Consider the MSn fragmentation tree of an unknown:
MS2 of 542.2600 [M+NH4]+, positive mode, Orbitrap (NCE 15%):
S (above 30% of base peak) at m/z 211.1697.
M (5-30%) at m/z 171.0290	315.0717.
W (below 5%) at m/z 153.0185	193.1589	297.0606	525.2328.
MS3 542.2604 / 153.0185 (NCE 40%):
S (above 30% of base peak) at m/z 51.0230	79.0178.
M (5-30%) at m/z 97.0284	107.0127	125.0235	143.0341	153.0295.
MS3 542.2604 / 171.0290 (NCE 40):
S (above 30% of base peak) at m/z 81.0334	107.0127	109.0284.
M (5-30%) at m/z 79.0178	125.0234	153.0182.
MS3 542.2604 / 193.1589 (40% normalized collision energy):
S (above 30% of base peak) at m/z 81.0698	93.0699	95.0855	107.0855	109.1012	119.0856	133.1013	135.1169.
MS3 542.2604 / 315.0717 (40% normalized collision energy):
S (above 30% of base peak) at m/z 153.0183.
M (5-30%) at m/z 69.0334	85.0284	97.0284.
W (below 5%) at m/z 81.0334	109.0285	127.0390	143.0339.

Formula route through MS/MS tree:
C26H40NO11+, minus C19H35NO7 gives C7H5O4+
C26H40NO11+, minus C19H33NO6 gives C7H7O5+
C26H40NO11+, minus C13H19NO10 gives C13H21O+
C26H40NO11+, minus C13H25NO2 gives C13H15O9+
Q: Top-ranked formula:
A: C26H36O11
Q: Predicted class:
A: Lipids and lipid-like molecules > Fatty Acyls > Fatty acyl glycosides
Q: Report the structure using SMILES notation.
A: CC1=CC(=O)CC(C)(C)C1CCC(C)OC1OC(COC(=O)c2cc(O)c(O)c(O)c2)C(O)C(O)C1O
